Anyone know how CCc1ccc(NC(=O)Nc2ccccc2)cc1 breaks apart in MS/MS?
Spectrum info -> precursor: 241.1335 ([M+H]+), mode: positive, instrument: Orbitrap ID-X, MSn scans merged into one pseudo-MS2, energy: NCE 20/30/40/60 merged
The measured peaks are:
strong (>30%): 94.065 122.096 241.134
medium (5-30%): 51.023 77.038 93.057 95.049 105.044
weak (<5%): 66.046 79.054 92.049 93.069 120.081 148.075
